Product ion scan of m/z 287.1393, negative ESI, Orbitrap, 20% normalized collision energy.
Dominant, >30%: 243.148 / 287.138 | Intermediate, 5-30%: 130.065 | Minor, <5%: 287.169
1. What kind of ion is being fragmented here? [M-H]-
2. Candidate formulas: C11H21ClN6O (+0.1 ppm), C14H22F2N2S (-2.1 ppm), C16H20N2O3 (-2.8 ppm), C7H22FN6O3P (-3.2 ppm); 11 CHNOPSFCl formulas within 5 ppm
3. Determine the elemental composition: C16H20N2O3
4. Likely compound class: Organic acids and derivatives / Carboxylic acids and derivatives
5. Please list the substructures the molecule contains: carboxylic acid, amide, benzene ring, indole
6. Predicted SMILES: c1cc2ccn(C)c2cc1C(=O)NC(C(=O)O)C(C)CC
